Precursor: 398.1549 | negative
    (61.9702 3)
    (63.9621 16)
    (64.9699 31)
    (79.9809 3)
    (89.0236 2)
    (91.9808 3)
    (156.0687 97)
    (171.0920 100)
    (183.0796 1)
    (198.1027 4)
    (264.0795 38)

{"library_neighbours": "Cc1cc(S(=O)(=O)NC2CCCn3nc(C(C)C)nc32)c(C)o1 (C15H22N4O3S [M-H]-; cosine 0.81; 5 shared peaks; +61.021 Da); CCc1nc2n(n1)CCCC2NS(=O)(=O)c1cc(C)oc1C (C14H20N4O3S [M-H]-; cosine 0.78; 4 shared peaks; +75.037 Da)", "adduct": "[M-H]-", "formula": "C21H25N3O3S", "smiles": "COc1ccc(CCS(=O)(=O)NCCc2ccc(-c3ccnn3C)cc2)cc1", "instrument": "Orbitrap ID-X, MSn scans merged into one pseudo-MS2", "collision_energy": "NCE 15/20/40/60 merged"}
